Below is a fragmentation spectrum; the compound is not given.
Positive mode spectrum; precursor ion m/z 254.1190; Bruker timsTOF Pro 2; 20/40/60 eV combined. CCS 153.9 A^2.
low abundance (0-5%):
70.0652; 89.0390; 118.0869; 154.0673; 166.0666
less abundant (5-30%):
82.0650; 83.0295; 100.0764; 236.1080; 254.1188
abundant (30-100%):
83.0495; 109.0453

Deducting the [M+H]+ adduct from the precursor gives 254.1190 - 1.0073 = 253.1117 Da.
Formula: C13H16FNO3, +1.2 ppm, RDBE 6 (one of 15 candidates at 10 ppm).
Proposed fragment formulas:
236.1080 C13H15FNO2+, loss of water (H2O)
109.0453 C7H6F+, loss of C6H11NO3; fluorobenzyl
100.0764 C5H10NO+, loss of C8H7FO2
83.0495 C5H7O+, loss of C8H10FNO2
82.0650 C5H8N+, loss of C8H9FO3
Fragmentation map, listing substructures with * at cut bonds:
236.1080 *C1(CNC(=O)Cc2ccccc2F)CCOC1
109.0453 *Cc1ccccc1F
100.0764 *NCC1(*)CCOC1
83.0495 *CC1(*)CCOC1
We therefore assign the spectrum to O=C(Cc1ccccc1F)NCC1(O)CCOC1, a compound of formula C13H16FNO3.
Exact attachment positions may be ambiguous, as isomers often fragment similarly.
